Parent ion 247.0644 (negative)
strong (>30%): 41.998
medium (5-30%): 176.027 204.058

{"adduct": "[M-H]-", "formula": "C13H13ClN2O", "class": "Indoles and derivatives / Carbazoles", "smiles": "C1CCc2c([nH]c3ccc(Cl)cc23)C1C(N)=O", "instrument": "Orbitrap ID-X", "collision_energy": "60% (normalized)"}
